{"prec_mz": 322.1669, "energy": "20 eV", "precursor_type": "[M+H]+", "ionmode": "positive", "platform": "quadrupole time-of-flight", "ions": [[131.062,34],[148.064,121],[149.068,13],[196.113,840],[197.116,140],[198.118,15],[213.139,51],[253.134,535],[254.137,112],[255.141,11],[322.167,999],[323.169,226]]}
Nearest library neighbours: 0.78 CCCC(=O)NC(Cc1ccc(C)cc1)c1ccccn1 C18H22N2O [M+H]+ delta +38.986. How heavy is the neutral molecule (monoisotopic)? 321.1590. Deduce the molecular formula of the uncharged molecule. C18H19N5O. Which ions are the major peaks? 253.134 C16H17N2O+; 213.139 C14H17N2+; 196.113 C14H14N+; 131.062 C8H7N2+. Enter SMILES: n1cnn(CC(=O)NC(Cc2ccc(C)cc2)c2ccccn2)c1.
